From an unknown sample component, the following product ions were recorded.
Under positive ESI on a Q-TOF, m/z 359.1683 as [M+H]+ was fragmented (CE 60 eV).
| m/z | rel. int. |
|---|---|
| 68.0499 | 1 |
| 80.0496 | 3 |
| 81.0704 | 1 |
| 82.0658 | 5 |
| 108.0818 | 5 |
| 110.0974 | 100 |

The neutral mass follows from [M+H]+ as 359.1683 - 1.0073 = 358.1610 Da.
70 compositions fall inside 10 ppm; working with C16H21F3N4O2 (-1.8 ppm; RDBE 7).
Assign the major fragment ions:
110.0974 C7H12N+, loss of C9H10F3N3O2
82.0658 C5H8N+, loss of C11H14F3N3O2
Cleavage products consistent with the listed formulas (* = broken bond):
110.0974 *C12CCCN1CCC2
Taken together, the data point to N12CCCC1(C(=O)N1CCC(c3nc(C)no3)(C(F)(F)F)C1)CCC2 (C16H21F3N4O2).
Note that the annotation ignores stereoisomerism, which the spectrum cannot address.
